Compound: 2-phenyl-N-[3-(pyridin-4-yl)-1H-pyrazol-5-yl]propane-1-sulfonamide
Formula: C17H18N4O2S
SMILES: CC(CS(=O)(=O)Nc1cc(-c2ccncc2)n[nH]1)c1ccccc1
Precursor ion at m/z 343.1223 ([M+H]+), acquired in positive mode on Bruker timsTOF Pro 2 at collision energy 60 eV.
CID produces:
strong (>30%): 104.0500 131.0609
medium (5-30%): 79.0425 160.0751
weak (<5%): 91.0546 106.0645 159.0670
Ion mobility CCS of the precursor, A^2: 184.4
